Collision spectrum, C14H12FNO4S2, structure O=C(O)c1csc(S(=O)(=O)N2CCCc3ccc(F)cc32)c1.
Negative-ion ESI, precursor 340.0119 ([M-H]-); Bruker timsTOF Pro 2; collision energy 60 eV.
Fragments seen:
#M/Z, relative abundance, annotation
80.980, 4, C4HS-
146.041, 51, 
148.056, 62, C9H7FN-
150.072, 100, C9H9FN-
Collision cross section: 180.8
